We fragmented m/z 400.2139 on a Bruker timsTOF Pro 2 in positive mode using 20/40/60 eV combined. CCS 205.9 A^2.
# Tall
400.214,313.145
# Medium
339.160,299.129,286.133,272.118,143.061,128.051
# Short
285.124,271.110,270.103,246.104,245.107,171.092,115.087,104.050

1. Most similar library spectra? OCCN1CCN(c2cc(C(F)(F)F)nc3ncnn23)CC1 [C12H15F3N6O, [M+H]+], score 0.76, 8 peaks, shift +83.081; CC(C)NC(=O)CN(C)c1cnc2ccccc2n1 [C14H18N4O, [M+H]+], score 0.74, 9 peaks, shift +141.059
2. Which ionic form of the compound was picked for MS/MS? [M+H]+
3. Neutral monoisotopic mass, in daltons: 399.2059
4. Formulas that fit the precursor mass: C24H25N5O (+1.8 ppm), C18H32F3NO3S (+2.8 ppm), C21H35ClNO2P (-6.9 ppm), C13H31ClFN9S (-7.4 ppm); 60 CHNOPSFCl formulas within 10 ppm
5. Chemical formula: C24H25N5O
6. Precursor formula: C24H26N5O+
7. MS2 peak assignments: 339.160 C22H19N4+, 313.145 C20H17N4+, 299.129 C19H15N4+, 272.118 C18H14N3+, 115.087 C5H11N2O+
8. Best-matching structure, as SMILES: OCCN1CCN(c2cc(-c3ccccc3)nc3c(-c4ccccc4)cnn23)CC1
